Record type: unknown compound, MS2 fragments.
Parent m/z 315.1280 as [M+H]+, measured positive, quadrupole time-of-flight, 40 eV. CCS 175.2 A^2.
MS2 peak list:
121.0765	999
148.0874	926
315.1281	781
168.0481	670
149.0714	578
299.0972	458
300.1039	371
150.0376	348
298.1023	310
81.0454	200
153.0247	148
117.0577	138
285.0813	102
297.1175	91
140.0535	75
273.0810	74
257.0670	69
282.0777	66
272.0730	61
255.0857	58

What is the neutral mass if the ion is [M+H]+? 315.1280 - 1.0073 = 314.1207 Da.
Note: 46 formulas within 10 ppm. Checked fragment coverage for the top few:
C13H19FN4O2S -1.8 ppm, 89%
C16H18N4OS +1.9 ppm, 98%
C14H23N2O2PS -3.4 ppm, 61%
C13H16F2N4O3 +5.3 ppm, 70%
C13H22N4OS2 -8.8 ppm, 73%
Consensus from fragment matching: C16H18N4OS (+1.9 ppm error, RDBE 10).
Fragment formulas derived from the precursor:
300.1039 C15H16N4OS+, loss of a methyl radical (CH3)
299.0972 C15H15N4OS+, loss of CH4
298.1023 C16H16N3OS+, loss of ammonia (H3N)
297.1175 C16H17N4S+, loss of water (H2O)
285.0813 C14H13N4OS+, loss of C2H6
273.0810 C13H13N4OS+, loss of propene (C3H6)
272.0730 C13H12N4OS+, loss of C3H7
121.0765 C7H9N2+, loss of C9H10N2OS
Putative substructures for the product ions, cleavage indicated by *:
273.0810 *c1csc2nc(Cc3nc(C)cc(C)n3)[nH]c(=O)c12
272.0730 *c1csc2nc(Cc3nc(C)cc(C)n3)[nH]c(=O)c12
121.0765 *Cc1nc(C)cc(C)n1
Output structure Cc1cc(C)nc(Cc2nc3scc(C(C)C)c3c(=O)[nH]2)n1, formula C16H18N4OS.
